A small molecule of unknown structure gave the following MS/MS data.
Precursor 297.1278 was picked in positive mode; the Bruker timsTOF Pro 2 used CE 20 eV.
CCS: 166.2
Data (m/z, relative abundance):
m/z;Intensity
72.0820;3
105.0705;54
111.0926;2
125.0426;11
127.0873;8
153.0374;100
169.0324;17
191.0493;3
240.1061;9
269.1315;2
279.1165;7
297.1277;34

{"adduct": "[M+H]+", "formula": "C14H20N2O3S", "smiles": "Cc1ccc(C)c(S(=O)(=O)NC2C(=O)NCC2(C)C)c1"}
